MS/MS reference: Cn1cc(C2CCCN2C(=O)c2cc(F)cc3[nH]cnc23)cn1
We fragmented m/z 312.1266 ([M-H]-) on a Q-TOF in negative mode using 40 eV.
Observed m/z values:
- Large (over 30%): 134.0289 [C7H3FN2-], 135.0370 [C7H4FN2-], 178.0422 [C8H5FN3O-], 312.1271 [C16H15FN5O-]
- Medium (5 to 30%): 163.0311 [C8H4FN2O-], 190.0414, 191.0504, 204.0576 [C10H7FN3O-]
- Small (up to 5%): 133.0211 [C7H2FN2-], 148.0428, 160.0311 [C8H3FN3-], 162.0217, 177.0482 [C9H6FN2O-], 284.0943 [C14H11FN5O-]
Ion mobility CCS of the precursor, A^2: 171.4
